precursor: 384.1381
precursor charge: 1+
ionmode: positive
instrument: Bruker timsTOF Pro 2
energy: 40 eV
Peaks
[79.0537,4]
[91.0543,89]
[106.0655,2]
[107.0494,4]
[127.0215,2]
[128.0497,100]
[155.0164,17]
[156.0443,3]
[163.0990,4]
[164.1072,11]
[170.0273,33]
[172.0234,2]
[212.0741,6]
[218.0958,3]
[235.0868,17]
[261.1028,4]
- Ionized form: [M+H]+
- Candidate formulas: C20H21N3O3S (+1.2 ppm), C14H21ClF3N5O2 (-7.2 ppm), C12H19F6N3O4 (+7.4 ppm), C17H23Cl2N5O (+7.5 ppm), C9H18F5N7O4 (-8.4 ppm); 112 CHNOPSFCl formulas within 10 ppm
- MolecularFormula: C20H21N3O3S
- Which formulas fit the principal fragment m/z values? 170.0273 C7H8NO2S+; 128.0497 C9H6N+; 91.0543 C7H7+
- Any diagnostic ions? 91.0543 = benzyl/tropylium
- Structural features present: amide; sulfonamide; benzene ring; pyridine
- Elucidated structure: CC(C)NS(=O)(=O)c1cccc(CNC(=O)c2ccc3ccccc3n2)c1
- So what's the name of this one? N-({3-[(propan-2-yl)sulfamoyl]phenyl}methyl)quinoline-2-carboxamide
